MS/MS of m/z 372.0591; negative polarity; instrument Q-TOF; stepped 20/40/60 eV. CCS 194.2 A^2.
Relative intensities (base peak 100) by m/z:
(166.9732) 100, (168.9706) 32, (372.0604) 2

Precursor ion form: [M-H]-. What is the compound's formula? C18H16ClN3O2S. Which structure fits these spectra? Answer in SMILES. O=C(Nc1ccc(N2CCOCC2)nc1)c1sc2ccccc2c1Cl.
